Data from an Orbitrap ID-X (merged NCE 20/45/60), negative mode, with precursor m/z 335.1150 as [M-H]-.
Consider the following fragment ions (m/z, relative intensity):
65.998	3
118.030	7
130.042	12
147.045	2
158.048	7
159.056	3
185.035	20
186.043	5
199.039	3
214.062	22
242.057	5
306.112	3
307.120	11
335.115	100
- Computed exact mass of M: 336.1222
- Product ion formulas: 307.120 C17H15N4O2-; 242.057 C12H8N3O3-; 214.062 C11H8N3O2-; 186.043 C10H6N2O2-; 185.035 C10H5N2O2-; 158.048 C9H6N2O-; 118.030 C7H4NO-
- Suggest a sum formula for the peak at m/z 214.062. C11H8N3O2-
- Which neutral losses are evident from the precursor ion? CO (carbon monoxide) to 307.120
- Elemental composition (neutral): C18H16N4O3
- Count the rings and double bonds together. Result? 13
- Structure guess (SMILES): CN(Cc1ccncc1)C(=O)c1cn[nH]c1-c1ccc2c(c1)OCO2
